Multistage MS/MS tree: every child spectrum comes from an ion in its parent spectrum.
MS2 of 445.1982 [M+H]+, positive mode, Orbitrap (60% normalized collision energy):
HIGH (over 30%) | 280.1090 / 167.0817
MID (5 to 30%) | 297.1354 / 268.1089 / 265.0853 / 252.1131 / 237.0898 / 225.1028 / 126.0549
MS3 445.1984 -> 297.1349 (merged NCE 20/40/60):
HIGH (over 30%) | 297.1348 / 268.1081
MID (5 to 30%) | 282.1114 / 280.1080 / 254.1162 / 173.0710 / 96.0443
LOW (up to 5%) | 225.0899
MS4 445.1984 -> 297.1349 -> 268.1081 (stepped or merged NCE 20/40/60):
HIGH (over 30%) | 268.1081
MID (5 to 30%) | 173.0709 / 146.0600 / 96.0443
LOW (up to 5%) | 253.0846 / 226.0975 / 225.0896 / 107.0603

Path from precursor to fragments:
C24H25N6O3+ -(C8H8N2O)-> C16H17N4O2+ -(CH3N)-> C15H14N3O2+
{"formula": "C24H24N6O3", "smiles": "COc1ccc(-c2cc3nc4c(c(=O)n3[nH]2)CN(C(=O)c2n[nH]c3c2CCCC3)CC4)cc1"}
